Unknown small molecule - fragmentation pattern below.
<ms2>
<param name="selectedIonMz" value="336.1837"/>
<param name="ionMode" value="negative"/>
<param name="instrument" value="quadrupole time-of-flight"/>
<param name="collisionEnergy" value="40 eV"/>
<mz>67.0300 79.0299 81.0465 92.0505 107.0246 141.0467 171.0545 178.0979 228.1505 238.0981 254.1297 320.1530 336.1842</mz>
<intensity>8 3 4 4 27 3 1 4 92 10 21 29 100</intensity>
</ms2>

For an [M-H]- ion, the uncharged species has mass 336.1837 + 1.0073 = 337.1910 Da.
22 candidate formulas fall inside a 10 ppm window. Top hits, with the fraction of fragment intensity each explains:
C16H24FN5O2 -1.3 ppm, 85%
C19H23N5O +2.1 ppm, 100%
C16H27N5OS -7.9 ppm, 85%
Preferred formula C19H23N5O -- +2.1 ppm, RDBE 11, strongest fragment support.
Main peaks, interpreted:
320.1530 C18H18N5O-, loss of CH4
254.1297 C15H16N3O-, loss of C4H6N2
238.0981 C14H12N3O-, loss of C5H10N2
228.1505 C14H18N3-, loss of C5H4N2O
107.0246 C5H3N2O-, loss of C14H19N3
Explained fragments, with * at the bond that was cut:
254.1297 *C(=O)Nc1c(C)c(C(C)(C)C)nn1-c1ccccc1
228.1505 *Nc1c(C)c(C(C)(C)C)nn1-c1ccccc1
107.0246 *C(=O)Cn1cccn1
We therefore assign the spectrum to Cc1c(C(C)(C)C)nn(-c2ccccc2)c1NC(=O)Cn1cccn1, a compound of formula C19H23N5O.
